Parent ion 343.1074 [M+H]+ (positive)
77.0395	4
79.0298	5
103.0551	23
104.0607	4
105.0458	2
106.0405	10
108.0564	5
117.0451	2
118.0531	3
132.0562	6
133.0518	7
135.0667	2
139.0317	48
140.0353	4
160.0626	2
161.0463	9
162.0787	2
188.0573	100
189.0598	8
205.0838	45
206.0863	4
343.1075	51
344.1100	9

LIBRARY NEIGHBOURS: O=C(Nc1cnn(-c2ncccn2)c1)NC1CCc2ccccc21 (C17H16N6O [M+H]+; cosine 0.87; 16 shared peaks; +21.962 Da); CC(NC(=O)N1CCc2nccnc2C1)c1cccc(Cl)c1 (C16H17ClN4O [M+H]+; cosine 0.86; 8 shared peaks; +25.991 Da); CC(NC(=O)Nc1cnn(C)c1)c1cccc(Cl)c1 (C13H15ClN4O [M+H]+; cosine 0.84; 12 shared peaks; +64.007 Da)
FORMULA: C16H15ClN6O
FRAGMENTS: 205.0838 C8H9N6O+, 188.0573 C8H6N5O+, 139.0317 C8H8Cl+
DIAGNOSTIC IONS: 77.0395 = phenyl
SMILES: CC(NC(=O)Nc1cnn(-c2ncccn2)c1)c1ccc(Cl)cc1
NAME: 1-[1-(4-chlorophenyl)ethyl]-3-[1-(pyrimidin-2-yl)-1H-pyrazol-4-yl]urea
INSTRUMENT: Bruker timsTOF Pro 2
COLLISION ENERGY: 20/40/60 eV combined
CCS: 183.1
